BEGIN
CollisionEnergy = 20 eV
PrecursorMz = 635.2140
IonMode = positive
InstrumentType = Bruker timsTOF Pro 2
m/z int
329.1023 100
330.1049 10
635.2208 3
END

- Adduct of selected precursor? [2M+Na]+
- From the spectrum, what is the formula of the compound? C14H15FN4O3
- How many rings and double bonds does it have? 9
